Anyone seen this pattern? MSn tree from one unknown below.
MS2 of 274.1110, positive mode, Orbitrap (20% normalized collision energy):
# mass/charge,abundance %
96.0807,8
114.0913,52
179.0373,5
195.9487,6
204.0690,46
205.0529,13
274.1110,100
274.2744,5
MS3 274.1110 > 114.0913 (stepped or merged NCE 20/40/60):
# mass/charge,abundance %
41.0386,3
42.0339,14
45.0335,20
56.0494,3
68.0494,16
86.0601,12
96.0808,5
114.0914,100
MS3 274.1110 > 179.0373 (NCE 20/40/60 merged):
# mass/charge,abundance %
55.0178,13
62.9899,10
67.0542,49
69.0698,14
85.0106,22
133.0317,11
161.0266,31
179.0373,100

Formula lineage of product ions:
C12H20NO4S+ -(C6H8O3S)-> C6H12NO+
{"adduct": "[M+H]+", "formula": "C12H19NO4S", "smiles": "O=C(C1CCCCS1(=O)=O)N1CCOCC12CC2"}
